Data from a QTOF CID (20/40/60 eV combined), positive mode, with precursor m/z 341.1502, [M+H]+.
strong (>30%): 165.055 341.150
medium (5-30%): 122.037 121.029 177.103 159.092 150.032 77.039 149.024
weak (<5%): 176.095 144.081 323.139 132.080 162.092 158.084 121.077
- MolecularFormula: C19H20N2O4
- Predicted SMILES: C1CCC(=O)Nc2ccc(NC(=O)c3cccc(OC)c3OC)cc21
